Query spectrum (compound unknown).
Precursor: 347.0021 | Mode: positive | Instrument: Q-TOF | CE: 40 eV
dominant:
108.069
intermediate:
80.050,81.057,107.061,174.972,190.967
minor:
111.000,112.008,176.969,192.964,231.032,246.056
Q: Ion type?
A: [M+H]+
Q: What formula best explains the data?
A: C13H12Cl2N2O3S
Q: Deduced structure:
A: c1cc(C)nc(NS(=O)(=O)c2cc(Cl)c(OC)cc2Cl)c1
